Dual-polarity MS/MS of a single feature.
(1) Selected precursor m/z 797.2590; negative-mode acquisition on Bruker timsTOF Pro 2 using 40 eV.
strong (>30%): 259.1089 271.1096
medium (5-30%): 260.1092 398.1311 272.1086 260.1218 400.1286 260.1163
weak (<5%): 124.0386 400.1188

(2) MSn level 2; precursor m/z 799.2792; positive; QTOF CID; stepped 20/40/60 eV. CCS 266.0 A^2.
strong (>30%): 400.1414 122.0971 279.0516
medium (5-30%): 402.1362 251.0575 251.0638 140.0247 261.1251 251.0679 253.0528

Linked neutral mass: 399.1331 from 797.2590 as [2M-H]-; 399.1360 from 799.2792 as [2M+H]+
Neutral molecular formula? C21H22ClN3O3. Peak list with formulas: from the [2M-H]- precursor, 259.1089 C14H15N2O3-. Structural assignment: Cc1cccc(C)c1NC(=O)CNC(=O)C1CC(=O)N(c2ccc(Cl)cc2)C1.
